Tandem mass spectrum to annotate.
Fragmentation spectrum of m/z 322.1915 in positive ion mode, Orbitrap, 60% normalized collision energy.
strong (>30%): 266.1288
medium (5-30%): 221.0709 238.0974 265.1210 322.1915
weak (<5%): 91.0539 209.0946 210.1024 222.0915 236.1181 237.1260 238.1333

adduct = [M+H]+
formula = C20H23N3O
name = 2-amino-4-(4-butoxyphenyl)-5,6,7,8-tetrahydro-3-quinolinecarbonitrile
smiles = CCCCOc1ccc(-c2c(C#N)c(N)nc3c2CCCC3)cc1
